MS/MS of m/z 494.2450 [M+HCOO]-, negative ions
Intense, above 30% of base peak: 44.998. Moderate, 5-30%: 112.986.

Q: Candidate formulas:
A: C18H38ClF2N3O5 (0.0 ppm), C27H32FN3O2 (-2.4 ppm), C20H37FN3O5P (+2.9 ppm); 49 CHNOPSFCl formulas within 5 ppm
Q: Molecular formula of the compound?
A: C27H32FN3O2
Q: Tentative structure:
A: O=C(NCC1CCCO1)C1CCN(Cc2cc3ccccc3n2Cc2ccc(F)cc2)CC1
Q: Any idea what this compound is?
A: 1-({1-[(4-FLUOROPHENYL)METHYL]-1H-INDOL-2-YL}METHYL)-N-[(OXOLAN-2-YL)METHYL]PIPERIDINE-4-CARBOXAMIDE
Q: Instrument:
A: Orbitrap ID-X
Q: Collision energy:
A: stepped or merged NCE 15/20/60
